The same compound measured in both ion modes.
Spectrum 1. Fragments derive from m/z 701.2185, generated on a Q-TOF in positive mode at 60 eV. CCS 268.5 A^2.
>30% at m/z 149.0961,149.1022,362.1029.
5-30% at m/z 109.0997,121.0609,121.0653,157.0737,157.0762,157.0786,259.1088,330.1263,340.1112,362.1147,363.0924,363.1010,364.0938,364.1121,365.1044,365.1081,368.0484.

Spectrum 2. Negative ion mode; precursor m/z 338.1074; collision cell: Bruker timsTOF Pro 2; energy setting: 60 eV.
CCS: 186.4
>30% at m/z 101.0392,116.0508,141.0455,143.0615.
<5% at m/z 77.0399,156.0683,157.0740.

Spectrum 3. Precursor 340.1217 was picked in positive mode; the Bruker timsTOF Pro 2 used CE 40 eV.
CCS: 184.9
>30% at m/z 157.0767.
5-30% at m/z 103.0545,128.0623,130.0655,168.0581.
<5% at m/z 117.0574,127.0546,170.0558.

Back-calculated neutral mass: 339.1146 from 701.2185 as [2M+Na]+, 339.1147 from 338.1074 as [M-H]-, 339.1144 from 340.1217 as [M+H]+.
Formula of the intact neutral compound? C19H18ClN3O. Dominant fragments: from the [M+H]+ precursor, 168.0581 C9H11ClN+; 157.0767 C10H9N2+; 130.0655 C9H8N+; 103.0545 C8H7+. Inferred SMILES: Cc1cc(C)c(NC(=O)Cn2cc(-c3ccccc3)cn2)c(Cl)c1.
